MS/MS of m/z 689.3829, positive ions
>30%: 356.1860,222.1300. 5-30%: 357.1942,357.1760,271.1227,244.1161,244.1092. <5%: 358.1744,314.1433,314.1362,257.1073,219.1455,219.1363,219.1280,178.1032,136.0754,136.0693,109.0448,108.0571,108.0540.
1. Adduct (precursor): [2M+Na]+
2. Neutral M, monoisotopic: 333.1965
3. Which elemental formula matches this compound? C17H24FN5O
4. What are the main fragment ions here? 356.1860 C17H24FN5NaO+; 244.1161 C10H15N5NaO+; 178.1032 C11H13FN+
5. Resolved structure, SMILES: CC(C)n1nnnc1CN(Cc1cccc(F)c1)CC1CCCO1
6. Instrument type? Bruker timsTOF Pro 2
7. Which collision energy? 60 eV
8. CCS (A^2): 245.2
